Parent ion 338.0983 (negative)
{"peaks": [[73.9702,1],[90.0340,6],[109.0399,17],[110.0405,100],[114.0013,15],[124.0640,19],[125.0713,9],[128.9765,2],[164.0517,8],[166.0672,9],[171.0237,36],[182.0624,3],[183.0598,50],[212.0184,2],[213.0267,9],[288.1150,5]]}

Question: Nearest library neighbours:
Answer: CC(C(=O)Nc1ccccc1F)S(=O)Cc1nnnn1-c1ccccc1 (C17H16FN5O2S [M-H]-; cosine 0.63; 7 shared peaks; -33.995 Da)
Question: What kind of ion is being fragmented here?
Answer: [M-H]-
Question: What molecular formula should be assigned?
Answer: C15H18FN3O3S
Question: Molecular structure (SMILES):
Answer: CC(C)c1noc(CS(=O)C(C)C(=O)Nc2cccc(F)c2)n1
Question: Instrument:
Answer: Bruker timsTOF Pro 2
Question: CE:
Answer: stepped 20/40/60 eV
Question: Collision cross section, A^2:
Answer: 181.3
